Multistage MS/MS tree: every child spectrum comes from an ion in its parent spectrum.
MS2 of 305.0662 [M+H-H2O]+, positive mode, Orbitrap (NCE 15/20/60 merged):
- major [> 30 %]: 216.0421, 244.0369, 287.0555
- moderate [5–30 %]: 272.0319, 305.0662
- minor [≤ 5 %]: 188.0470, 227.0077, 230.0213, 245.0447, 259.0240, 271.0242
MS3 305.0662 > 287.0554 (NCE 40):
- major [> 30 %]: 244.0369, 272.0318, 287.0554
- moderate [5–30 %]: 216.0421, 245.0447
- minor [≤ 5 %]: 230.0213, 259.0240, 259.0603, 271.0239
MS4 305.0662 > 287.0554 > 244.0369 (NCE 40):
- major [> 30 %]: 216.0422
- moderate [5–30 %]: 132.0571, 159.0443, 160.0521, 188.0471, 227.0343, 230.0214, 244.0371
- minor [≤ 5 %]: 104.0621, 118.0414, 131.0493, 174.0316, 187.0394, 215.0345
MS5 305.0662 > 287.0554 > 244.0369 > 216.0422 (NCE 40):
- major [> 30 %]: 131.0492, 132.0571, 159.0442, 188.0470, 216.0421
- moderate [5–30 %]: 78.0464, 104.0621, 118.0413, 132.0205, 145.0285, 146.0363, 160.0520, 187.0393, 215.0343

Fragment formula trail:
C15H13O7+ -(H2O)-> C15H11O6+ -(C2H3O)-> C13H8O5+ -(CO)-> C12H8O4+
Formula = C15H14O8
Smiles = COC(=O)c1c(O)c(O)cc2oc3c(c(=O)c12)COC(C)(O)C3
